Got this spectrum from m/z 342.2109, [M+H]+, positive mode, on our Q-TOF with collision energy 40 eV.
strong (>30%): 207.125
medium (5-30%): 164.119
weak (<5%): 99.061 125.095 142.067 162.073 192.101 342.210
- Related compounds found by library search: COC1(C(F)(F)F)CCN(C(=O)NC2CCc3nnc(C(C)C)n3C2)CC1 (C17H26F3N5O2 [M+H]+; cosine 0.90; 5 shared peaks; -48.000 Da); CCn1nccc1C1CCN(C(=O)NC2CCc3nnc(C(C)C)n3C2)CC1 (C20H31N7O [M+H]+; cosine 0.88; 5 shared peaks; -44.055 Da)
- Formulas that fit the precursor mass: C16H25F2N5O (+2.7 ppm), C18H31NO3S (+3.4 ppm), C12H32N5O2PS (+6.4 ppm), C15H29F2NO5 (+6.6 ppm); 23 CHNOPSFCl formulas within 10 ppm
- Molecular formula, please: C16H25F2N5O
- What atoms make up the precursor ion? C16H26F2N5O+
- Determine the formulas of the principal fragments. 207.125 C10H15N4O+, 164.119 C9H14N3+
- How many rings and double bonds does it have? 6
- What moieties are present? urea; piperidine
- Any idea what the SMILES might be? CC(C)c1nnc2n1CC(NC(=O)N1CCC(F)(F)C(C)C1)CC2
